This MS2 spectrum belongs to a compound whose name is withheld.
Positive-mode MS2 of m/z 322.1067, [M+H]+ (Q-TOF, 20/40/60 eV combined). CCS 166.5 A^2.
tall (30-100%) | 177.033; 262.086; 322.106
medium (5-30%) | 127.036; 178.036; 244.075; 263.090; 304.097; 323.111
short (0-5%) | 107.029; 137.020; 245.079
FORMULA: C14H15F4NO3
SMILES: FC(F)(F)c1cc(F)cc(CN2CC(O)CC2C(=O)OC)c1
